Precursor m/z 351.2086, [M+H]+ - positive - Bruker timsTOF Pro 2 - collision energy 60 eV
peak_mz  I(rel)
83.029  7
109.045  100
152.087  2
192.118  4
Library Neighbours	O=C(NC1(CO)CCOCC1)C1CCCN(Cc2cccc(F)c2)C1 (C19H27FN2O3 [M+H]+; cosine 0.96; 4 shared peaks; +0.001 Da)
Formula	C19H27FN2O3
Diagnostic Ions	109.045 = fluorobenzyl
Smiles	COCC1CN(C(=O)C2CCCN(Cc3cccc(F)c3)C2)CCO1
